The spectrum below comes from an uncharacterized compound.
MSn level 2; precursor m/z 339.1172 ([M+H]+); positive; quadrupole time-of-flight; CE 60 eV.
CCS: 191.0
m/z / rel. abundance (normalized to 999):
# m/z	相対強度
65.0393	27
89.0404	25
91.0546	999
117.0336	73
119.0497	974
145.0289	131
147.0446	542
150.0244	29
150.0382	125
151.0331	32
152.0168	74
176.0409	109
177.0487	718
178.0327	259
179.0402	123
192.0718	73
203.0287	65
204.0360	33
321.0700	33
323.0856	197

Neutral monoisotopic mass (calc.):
338.1089
Annotate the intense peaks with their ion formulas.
323.0856 C18H15N2O2S+; 192.0718 C10H12N2S+; 177.0487 C9H9N2S+; 176.0409 C9H8N2S+; 147.0446 C9H7O2+; 145.0289 C9H5O2+; 119.0497 C8H7O+; 91.0546 C7H7+
Neutral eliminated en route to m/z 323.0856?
CH4
So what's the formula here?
C19H18N2O2S
Substructures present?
amide, benzene ring, thiazole
Structure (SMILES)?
CC(C)c1nc2ccc(NC(=O)c3ccc4c(c3)COC4)cc2s1
